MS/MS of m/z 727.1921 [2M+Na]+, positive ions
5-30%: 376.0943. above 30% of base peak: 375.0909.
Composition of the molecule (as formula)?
C15H17FN4O3S
Formula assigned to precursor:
C30H34F2N8NaO6S2+
Which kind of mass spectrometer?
Bruker timsTOF Pro 2
Which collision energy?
40 eV
Collision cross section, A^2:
257.1
